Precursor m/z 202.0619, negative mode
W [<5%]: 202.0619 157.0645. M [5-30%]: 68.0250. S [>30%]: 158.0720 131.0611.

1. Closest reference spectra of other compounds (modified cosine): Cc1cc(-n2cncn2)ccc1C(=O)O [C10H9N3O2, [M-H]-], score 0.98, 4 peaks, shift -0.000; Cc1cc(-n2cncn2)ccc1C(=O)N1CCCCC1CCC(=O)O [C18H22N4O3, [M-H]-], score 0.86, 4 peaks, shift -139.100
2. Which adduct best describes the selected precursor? [M-H]-
3. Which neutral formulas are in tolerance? C10H9N3O2 (-1.5 ppm), C5H10ClN7 (+2.7 ppm), C5H9F4N3O (+4.9 ppm); 4 CHNOPSFCl formulas within 5 ppm
4. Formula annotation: C10H9N3O2
5. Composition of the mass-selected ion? C10H8N3O2-
6. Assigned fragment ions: 158.0720 C9H8N3-; 68.0250 C2H2N3-
7. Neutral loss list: CO2 (carbon dioxide) to 158.0720
8. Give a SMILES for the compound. Cc1cc(C(=O)O)ccc1-n1cncn1
9. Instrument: Orbitrap ID-X
10. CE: NCE 30
